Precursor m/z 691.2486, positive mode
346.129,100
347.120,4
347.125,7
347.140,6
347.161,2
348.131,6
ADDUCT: [2M+H]+
NEUTRAL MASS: 345.1210
FORMULA: C16H21F2NO3S
INSTRUMENT: Bruker timsTOF Pro 2
COLLISION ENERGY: 20 eV
CCS: 254.7
